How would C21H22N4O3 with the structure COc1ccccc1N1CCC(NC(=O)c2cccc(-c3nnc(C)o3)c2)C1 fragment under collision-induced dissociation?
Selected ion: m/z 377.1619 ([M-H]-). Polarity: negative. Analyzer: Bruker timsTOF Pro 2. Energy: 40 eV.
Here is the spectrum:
30-100%: [159.056 [C9H7N2O-]	202.063 [C10H8N3O2-]]
5-30%: [102.035 [C7H4N-]	146.059	217.095	243.104]
CCS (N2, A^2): 201.3
